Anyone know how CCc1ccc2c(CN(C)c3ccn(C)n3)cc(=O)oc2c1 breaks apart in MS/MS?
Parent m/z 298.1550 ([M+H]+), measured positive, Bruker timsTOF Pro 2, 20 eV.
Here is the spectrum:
• x=110.0717 | I=0.07
• x=111.0795 | I=0.62
• x=159.0808 | I=0.04
• x=187.0759 | I=0.06
• x=270.1607 | I=0.47
• x=280.1452 | I=0.04
• x=283.1321 | I=0.03
• x=298.1558 | I=1.00
